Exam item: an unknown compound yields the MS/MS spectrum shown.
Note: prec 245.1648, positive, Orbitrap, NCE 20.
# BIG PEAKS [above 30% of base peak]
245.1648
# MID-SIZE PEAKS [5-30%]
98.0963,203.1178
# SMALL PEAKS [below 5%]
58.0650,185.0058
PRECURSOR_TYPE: [M+H]+. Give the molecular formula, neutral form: C15H20N2O. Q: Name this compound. Rhombifoline. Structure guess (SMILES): C=CCCN1CC2CC(C1)c1cccc(=O)n1C2.
